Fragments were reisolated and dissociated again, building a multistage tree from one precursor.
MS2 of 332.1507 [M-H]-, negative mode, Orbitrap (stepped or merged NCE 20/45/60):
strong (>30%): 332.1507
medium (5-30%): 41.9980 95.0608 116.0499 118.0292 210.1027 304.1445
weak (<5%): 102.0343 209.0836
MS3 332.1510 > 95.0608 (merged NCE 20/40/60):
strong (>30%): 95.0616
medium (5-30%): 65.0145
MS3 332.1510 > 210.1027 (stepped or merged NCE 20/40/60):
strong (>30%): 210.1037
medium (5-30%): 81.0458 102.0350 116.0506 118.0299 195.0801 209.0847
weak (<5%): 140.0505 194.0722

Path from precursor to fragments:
C19H18N5O- -(C14H11N3O)-> C5H7N2-
C19H18N5O- -(C6H6N2O)-> C13H12N3-
Question: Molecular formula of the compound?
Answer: C19H19N5O
Question: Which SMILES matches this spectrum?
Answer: Cc1cc(C)n(Cc2cccc(C(=O)NN=Cc3cccnc3)c2)n1
